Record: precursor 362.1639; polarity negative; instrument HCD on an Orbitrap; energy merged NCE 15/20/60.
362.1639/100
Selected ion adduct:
[M+Cl]-
Possible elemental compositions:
C19H25N3O2 (-0.5 ppm), C9H23F2N9O2 (+0.7 ppm), C12H25N9S (-2.6 ppm), C14H25F4N3O (+3.4 ppm), C16H26FN3O3 (-4.0 ppm); 13 CHNOPSFCl formulas within 5 ppm
Chemical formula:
C19H25N3O2
